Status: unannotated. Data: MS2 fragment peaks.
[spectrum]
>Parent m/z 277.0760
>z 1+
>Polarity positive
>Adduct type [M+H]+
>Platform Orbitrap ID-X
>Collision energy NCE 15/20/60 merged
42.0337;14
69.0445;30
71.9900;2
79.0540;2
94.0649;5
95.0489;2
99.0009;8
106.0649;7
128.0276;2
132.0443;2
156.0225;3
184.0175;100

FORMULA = C12H12N4O2S
SMILES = c1cccc(NC(=O)CSc2nc(=O)c(C)n[nH]2)c1
